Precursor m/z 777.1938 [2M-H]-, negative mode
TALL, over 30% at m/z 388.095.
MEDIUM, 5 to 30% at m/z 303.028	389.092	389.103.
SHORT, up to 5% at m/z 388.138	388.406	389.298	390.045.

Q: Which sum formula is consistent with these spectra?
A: C16H18F3N3O3S
Q: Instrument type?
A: Bruker timsTOF Pro 2
Q: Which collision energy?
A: 20 eV
Q: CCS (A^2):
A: 265.8
